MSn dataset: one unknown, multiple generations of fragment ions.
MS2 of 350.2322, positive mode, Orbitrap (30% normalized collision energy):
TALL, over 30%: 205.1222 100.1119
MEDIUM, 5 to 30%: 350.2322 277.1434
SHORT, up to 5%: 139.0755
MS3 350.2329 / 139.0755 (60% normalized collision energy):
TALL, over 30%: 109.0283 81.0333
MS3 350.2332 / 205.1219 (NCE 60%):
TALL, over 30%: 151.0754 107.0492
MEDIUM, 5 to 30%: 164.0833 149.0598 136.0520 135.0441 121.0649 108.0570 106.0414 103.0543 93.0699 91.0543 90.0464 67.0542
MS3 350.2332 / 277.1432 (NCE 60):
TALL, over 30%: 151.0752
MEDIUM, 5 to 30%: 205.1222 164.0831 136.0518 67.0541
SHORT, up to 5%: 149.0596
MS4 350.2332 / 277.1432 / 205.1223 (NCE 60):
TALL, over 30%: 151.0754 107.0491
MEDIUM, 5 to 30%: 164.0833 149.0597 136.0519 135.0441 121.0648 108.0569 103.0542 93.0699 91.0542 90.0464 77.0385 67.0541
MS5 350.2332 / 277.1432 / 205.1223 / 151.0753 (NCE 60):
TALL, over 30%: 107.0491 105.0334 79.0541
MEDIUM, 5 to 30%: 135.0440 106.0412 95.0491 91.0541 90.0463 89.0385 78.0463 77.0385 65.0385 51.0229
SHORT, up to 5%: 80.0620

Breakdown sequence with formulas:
C20H32NO4+, minus C12H21NO2 gives C8H11O2+
C20H32NO4+, minus C7H15NO2 gives C13H17O2+
C20H32NO4+, minus C4H11N gives C16H21O4+, minus C3H4O2 gives C13H17O2+, minus C4H6 gives C9H11O2+
ADDUCT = [M+H]+
FORMULA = C20H31NO4
SMILES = CCN(CC)CCOC(=O)C1(c2ccc(OC)c(OC)c2)CCCC1
